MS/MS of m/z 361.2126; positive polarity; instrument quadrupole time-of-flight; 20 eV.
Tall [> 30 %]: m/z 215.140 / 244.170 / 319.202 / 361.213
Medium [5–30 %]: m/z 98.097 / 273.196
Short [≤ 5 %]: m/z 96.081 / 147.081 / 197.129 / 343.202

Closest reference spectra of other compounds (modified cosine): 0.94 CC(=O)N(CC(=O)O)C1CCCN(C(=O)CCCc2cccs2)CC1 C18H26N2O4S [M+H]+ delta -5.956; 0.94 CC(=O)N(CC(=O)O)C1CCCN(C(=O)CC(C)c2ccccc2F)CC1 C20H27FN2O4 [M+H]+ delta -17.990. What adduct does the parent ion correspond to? [M+H]+. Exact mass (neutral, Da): 360.2049. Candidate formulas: C13H28N8O2S (-0.7 ppm), C20H28N2O4 (+1.2 ppm), C15H28F4N2O3 (+4.8 ppm), C11H27F3N8S (+6.0 ppm), C19H31F2O2P (+6.5 ppm); 40 CHNOPSFCl formulas within 10 ppm. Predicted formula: C20H28N2O4. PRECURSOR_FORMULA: C20H29N2O4+. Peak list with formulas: 343.202 C20H27N2O3+; 319.202 C18H27N2O3+; 273.196 C17H25N2O+; 244.170 C16H22NO+; 215.140 C10H19N2O3+; 147.081 C10H11O+; 98.097 C6H12N+. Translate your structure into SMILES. CC(=O)N(CC(=O)O)C1CCCN(C(=O)CCCc2ccccc2)CC1.
